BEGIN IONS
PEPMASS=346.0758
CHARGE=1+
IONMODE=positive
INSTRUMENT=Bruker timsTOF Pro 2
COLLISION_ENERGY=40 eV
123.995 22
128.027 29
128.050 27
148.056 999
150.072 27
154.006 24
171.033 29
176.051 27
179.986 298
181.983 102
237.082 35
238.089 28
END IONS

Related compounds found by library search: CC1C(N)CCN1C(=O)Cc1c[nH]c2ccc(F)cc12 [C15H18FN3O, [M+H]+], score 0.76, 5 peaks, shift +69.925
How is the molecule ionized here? [M+H]+
What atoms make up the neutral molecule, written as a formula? C17H13ClFN3O2
Which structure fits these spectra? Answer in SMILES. NC(=O)c1cc(NC(=O)Cc2c[nH]c3cc(F)ccc23)ccc1Cl
